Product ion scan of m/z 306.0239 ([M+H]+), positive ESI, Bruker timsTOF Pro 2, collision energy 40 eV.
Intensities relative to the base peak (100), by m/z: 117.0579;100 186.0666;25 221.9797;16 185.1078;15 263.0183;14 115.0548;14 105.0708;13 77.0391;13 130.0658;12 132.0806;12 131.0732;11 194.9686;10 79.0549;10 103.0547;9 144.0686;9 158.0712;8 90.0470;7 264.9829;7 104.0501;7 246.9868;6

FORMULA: C13H12BrN3O
SMILES: C=CCNc1cccc(Oc2ncc(Br)cn2)c1
